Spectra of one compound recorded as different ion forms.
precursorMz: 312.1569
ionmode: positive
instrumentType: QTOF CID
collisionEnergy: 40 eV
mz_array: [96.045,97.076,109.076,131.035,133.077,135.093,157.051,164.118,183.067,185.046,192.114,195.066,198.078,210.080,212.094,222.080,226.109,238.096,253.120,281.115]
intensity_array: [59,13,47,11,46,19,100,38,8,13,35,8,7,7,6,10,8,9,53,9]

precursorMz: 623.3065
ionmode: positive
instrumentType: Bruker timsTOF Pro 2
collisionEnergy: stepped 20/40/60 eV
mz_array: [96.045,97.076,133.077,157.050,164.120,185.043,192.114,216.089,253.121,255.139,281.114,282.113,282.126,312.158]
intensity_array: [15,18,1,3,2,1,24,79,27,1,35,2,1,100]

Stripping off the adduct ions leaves 311.1496 from 312.1569 as [M+H]+, 311.1496 from 623.3065 as [2M+H]+.
Q: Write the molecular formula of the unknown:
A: C15H17N7O
Q: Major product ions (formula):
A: from the [M+H]+ precursor, 253.120 C13H13N6+, 157.051 C8H5N4+, 133.077 C8H9N2+, 109.076 C6H9N2+, 96.045 C5H6NO+
Q: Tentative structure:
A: Cc1c(C2C(Nc3ccc(C#N)nn3)CC(=O)N2C)cnn1C
Q: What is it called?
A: 6-{[(2S,3R)-2-(1,5-dimethyl-1H-pyrazol-4-yl)-1-methyl-5-oxopyrrolidin-3-yl]amino}pyridazine-3-carbonitrile
